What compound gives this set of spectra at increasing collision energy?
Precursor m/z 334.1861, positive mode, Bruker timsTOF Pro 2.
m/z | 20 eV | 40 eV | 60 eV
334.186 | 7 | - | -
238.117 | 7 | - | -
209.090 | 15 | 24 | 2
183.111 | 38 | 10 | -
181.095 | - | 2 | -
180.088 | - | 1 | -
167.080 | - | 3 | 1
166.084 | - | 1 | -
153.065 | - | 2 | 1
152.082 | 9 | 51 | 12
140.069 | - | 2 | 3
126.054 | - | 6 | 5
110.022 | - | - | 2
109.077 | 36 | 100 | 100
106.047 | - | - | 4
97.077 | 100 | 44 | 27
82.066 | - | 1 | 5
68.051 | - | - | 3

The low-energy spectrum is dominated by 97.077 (C5H9N2+), the high-energy spectrum by 109.077 (C6H9N2+).
Which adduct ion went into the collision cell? [M+H]+
Neutral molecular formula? C14H22F3N5O
Can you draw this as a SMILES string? C1CN(C(=O)NCc2c(C)n[nH]c2C)CC(C)N1CC(F)(F)F
Substance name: N-[(3,5-dimethyl-1H-pyrazol-4-yl)methyl]-3-methyl-4-(2,2,2-trifluoroethyl)piperazine-1-carboxamide
